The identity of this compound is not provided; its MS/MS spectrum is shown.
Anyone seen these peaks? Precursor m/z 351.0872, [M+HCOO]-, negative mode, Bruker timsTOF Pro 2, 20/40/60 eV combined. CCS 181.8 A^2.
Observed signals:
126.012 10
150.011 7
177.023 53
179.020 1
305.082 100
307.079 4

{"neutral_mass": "306.0884", "precursor_ion": "C15H16ClN4O4-", "fragments": "305.082 C14H14ClN4O2-; 177.023 C9H6ClN2-", "neutral_losses": "CH2O2 (formic acid from the adduct) to 305.082", "formula": "C14H15ClN4O2", "rdbe": "9", "groups": "amide; benzene ring; pyrazole; aryl chloride", "name": "N-(2-{[1-(4-chlorophenyl)-1H-pyrazol-4-yl]formamido}ethyl)acetamide", "smiles": "CC(=O)NCCNC(=O)c1cnn(-c2ccc(Cl)cc2)c1"}
